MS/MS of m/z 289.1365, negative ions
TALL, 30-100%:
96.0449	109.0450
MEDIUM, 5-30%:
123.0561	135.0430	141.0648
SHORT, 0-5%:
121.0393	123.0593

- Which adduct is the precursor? [M-H]-
- Possible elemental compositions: C7H21F2N6O2P (+2.1 ppm), C16H19FN2O2 (+2.5 ppm), C19H18N2O (+6.4 ppm), C11H19F5N2O (+7.0 ppm); 19 CHNOPSFCl formulas within 10 ppm
- Based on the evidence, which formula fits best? C16H19FN2O2
- functional_groups: amide, lactam, benzene ring, aryl fluoride
- Which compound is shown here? (2R)-N-[(1S)-6-fluoro-1,2,3,4-tetrahydronaphthalen-1-yl]-6-oxopiperidine-2-carboxamide
- Can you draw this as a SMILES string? O=C1CCCC(C(=O)NC2CCCc3cc(F)ccc32)N1
- Instrument: Bruker timsTOF Pro 2
- Which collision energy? 60 eV
- Collision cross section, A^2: 171.3
